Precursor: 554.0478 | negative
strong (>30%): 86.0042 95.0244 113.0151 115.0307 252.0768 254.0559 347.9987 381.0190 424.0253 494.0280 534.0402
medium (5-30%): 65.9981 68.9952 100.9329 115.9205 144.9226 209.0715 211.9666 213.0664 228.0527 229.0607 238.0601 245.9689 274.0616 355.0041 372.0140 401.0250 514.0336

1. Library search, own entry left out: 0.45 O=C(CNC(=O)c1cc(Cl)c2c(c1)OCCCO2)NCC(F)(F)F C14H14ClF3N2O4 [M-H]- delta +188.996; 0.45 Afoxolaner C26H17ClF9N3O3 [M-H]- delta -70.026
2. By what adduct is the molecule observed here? [M-H]-
3. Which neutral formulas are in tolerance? C22H17Cl2F6N3O3 (-0.1 ppm), C21H14N7O10P (+2.0 ppm), C16H22Cl2F3N5O7S (-3.3 ppm), C17H11F6N7O8 (-4.1 ppm), C22H20F6NO3PS2 (+4.4 ppm); 360 CHNOPSFCl formulas within 5 ppm
4. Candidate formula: C22H17Cl2F6N3O3
5. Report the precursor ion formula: C22H16Cl2F6N3O3-
6. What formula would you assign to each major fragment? 534.0402 C22H15Cl2F5N3O3-; 514.0336 C22H14Cl2F4N3O3-; 494.0280 C22H13Cl2F3N3O3-; 245.9689 C10H4Cl2F2N-; 95.0244 C4H3N2O-; 86.0042 C3HFNO-; 68.9952 CF3-; 65.9981 C3NO-
7. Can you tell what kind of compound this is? Benzoic acids and derivatives
8. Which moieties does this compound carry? amide; benzene ring; trifluoromethyl; aryl chloride
9. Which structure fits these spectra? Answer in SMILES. Cc1cc(C2=NOC(c3cc(Cl)cc(Cl)c3)(C(F)(F)F)C2)ccc1C(=O)NCC(=O)NCC(F)(F)F
10. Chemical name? Fluralaner
11. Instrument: Orbitrap ID-X
12. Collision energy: NCE 30%
